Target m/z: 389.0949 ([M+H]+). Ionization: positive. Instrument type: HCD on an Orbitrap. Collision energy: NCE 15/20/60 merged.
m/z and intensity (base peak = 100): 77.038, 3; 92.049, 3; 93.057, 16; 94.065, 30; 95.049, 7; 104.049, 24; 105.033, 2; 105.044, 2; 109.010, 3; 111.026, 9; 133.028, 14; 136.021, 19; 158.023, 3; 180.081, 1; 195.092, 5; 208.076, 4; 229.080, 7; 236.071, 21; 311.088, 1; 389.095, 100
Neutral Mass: 388.0882
Precursor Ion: C22H17N2O3S+
Fragments: 236.071 C15H10NO2+; 229.080 C13H13N2S+; 195.092 C13H11N2+; 136.021 C7H6NS+; 133.028 C8H5O2+; 104.049 C7H6N+; 94.065 C6H8N+; 93.057 C6H7N+
Formula: C22H16N2O3S
Rdbe: 16
Groups: ketone, alcohol, aniline nitrogen, benzene ring
Smiles: O=C1c2ccccc2C2(O)N(c3ccccc3)C(=S)N(c3ccccc3)C12O
